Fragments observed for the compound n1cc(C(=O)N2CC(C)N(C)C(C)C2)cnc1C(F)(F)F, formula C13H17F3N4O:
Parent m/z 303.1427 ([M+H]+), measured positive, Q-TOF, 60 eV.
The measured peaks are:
68.995,0.14 (CF3+); 120.006,1.00; 125.016,0.10; 147.017,0.64 (C5H2F3N2+); 165.027,0.03; 175.014,0.86; 188.044,0.03 (C7H5F3N3+)
Ion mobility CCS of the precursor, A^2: 173.6
